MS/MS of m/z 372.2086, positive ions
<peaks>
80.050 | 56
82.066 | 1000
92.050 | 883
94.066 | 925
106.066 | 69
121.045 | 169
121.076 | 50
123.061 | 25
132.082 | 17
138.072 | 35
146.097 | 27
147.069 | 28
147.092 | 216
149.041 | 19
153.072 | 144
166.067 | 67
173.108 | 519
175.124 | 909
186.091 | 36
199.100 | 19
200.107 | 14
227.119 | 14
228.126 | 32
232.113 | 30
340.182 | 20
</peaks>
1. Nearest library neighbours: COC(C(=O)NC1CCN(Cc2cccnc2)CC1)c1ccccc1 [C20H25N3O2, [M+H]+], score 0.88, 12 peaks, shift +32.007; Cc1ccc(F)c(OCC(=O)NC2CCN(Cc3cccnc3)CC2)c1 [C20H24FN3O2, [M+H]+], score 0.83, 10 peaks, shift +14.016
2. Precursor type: [M+H]+
3. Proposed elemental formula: C21H26FN3O2
4. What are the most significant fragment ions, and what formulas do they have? 175.124 C11H15N2+; 166.067 C9H9FNO+; 153.072 C9H10FO+; 121.076 C7H9N2+; 121.045 C8H6F+; 106.066 C7H8N+; 94.066 C6H8N+; 82.066 C5H8N+
5. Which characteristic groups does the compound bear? amide; methoxy; tertiary amine; benzene ring; pyridine; piperidine; aryl fluoride
6. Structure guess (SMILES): COC(C)(C(=O)NC1CCN(Cc2cccnc2)CC1)c1ccccc1F
7. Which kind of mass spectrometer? Bruker timsTOF Pro 2
8. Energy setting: 40 eV
9. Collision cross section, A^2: 183.2
